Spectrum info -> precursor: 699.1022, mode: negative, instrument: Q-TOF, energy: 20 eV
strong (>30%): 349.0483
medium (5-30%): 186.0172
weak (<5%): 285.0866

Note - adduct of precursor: [2M-H]-. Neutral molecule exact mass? 350.0548. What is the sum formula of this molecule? C13H13F3N2O4S. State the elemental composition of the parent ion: C26H25F6N4O8S2-. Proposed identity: 2-[N-propyl-2-cyano-4-(trifluoromethyl)benzenesulfonamido]acetic acid. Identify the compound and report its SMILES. CCCN(CC(=O)O)S(=O)(=O)c1ccc(C(F)(F)F)cc1C#N.
